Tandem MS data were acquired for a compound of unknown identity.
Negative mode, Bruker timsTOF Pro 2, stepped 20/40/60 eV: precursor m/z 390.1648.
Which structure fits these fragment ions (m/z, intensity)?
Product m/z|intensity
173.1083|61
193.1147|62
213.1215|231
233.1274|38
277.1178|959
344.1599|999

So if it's [M+HCOO]-, the molecule itself is 390.1648 - 44.9982 = 345.1666 Da.
Of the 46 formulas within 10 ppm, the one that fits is C16H22F3N3O2 (+0.5 ppm, RDBE 6).
Taking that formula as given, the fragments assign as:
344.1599 C16H21F3N3O2-, loss of formic acid from the adduct (CH2O2)
173.1083 C11H13N2-, loss of C6H10F3NO4
Hence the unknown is O=C(NCCC1CCN(CC(F)(F)F)CC1)c1conc1C1CC1, corresponding to C16H22F3N3O2.
